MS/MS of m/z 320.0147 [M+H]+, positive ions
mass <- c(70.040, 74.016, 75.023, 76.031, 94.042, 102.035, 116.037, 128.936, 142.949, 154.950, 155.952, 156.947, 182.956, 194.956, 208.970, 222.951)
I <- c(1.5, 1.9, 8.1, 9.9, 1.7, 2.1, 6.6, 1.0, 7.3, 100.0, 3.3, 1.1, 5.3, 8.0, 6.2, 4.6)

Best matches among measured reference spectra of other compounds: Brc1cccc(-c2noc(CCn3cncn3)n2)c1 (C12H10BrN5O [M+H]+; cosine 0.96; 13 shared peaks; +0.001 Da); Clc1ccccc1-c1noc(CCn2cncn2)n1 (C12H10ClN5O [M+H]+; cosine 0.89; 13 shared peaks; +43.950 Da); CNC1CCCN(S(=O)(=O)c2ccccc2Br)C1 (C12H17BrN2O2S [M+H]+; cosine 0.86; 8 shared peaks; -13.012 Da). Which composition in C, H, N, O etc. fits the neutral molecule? C12H10BrN5O. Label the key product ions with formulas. 154.950 C6H4Br+; 76.031 C6H4+; 75.023 C6H3+. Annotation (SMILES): Brc1ccccc1-c1noc(CCn2cncn2)n1. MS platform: Bruker timsTOF Pro 2. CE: 60 eV. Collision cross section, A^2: 162.7.
